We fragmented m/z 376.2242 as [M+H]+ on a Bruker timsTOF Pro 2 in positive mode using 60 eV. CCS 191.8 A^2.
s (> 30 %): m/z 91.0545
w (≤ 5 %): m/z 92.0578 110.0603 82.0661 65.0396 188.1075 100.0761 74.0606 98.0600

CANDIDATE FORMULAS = C23H28F3N (-1.2 ppm), C20H29N3O4 (+3.0 ppm), C20H30ClN5 (-5.5 ppm), C17H33N3O4S (-6.0 ppm), C15H29F4N3O3 (+6.4 ppm); 39 CHNOPSFCl formulas within 10 ppm
FORMULA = C20H29N3O4
DIAGNOSTIC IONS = 91.0545 = benzyl/tropylium
GROUPS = lactam; urea; benzene ring; morpholine
SMILES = CCOCC1CN(C(=O)NC2CC(=O)N(Cc3ccccc3)C2C)CCO1
